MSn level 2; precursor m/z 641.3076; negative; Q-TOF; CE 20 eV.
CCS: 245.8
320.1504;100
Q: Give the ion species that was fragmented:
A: [2M-H]-
Q: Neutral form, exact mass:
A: 321.1576
Q: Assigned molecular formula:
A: C17H23NO5
